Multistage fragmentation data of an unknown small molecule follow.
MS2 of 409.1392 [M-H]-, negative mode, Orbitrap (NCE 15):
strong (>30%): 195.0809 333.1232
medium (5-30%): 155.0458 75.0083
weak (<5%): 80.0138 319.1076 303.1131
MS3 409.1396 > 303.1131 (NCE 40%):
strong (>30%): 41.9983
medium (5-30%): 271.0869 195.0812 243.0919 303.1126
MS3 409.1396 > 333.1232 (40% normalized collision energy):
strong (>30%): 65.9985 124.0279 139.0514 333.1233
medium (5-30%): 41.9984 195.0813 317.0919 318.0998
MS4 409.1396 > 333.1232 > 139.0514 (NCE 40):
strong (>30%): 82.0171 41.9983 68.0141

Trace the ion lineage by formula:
C22H21N2O6- -(C3H6O4)-> C19H15N2O2-
C22H21N2O6- -(C2H4O3)-> C20H17N2O3- -(C14H10O)-> C6H7N2O2-
Q: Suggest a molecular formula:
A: C22H22N2O6
Q: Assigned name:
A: Darusentan
Q: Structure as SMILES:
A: COc1cc(OC)nc(OC(C(=O)O)C(OC)(c2ccccc2)c2ccccc2)n1
